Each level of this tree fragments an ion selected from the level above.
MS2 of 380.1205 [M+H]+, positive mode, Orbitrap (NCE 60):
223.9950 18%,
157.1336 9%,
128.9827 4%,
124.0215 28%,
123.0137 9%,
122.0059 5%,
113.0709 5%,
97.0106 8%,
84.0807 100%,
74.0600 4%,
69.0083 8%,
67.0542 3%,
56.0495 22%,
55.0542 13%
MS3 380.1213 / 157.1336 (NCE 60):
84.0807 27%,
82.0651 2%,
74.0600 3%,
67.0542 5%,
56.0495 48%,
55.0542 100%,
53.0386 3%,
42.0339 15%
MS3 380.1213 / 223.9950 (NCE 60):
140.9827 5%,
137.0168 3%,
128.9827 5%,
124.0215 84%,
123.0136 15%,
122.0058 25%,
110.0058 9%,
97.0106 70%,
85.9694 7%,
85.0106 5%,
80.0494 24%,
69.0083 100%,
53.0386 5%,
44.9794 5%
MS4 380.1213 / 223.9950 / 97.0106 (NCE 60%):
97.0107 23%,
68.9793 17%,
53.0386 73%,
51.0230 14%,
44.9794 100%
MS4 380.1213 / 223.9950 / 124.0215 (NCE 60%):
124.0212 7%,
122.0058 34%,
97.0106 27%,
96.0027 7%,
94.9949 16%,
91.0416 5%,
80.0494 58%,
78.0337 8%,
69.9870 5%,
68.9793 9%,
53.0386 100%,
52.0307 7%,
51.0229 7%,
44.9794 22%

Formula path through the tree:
C16H22N5O2S2+, minus C8H5N3OS2 gives C8H17N2O+
C16H22N5O2S2+, minus C8H16N2O gives C8H6N3OS2+, minus C3HN3OS gives C5H5S+
What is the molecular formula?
C16H21N5O2S2
Connectivity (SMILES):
CC(=O)N(C)C1CCN(C(=O)Nc2nc(-c3sccc3C)ns2)CC1
